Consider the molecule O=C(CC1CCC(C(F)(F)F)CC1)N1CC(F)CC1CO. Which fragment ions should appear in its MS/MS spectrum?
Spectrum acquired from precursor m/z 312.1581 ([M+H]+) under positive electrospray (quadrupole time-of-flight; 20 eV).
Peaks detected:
Peak m/z: 312.1584,120.0822,102.0716,193.0838,165.0888,145.0825,294.1477
height: 100.0,97.5,21.3,7.0,6.8,4.4,3.9
assignment: C14H22F4NO2+,C5H11FNO+,C5H9FN+,C9H12F3O+,C8H12F3+,C8H11F2+,C14H20F4NO+
CCS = 169.4
